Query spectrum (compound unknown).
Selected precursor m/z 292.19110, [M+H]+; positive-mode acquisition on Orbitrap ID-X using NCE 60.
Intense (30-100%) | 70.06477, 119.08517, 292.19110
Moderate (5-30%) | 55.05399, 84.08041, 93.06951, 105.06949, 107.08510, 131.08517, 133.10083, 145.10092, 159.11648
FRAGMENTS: 131.08517 C10H11+, 119.08517 C9H11+, 107.08510 C8H11+, 105.06949 C8H9+, 70.06477 C4H8N+
FORMULA: C17H25NO3
RDBE: 6
CLASS: Stemona alkaloids / Stenine-type alkaloids
NAME: 2-Oxostenine
SMILES: CCC1C2CCCCN3C(=O)CC(C4C(C)C(=O)OC14)C23
MAIN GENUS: Stemona
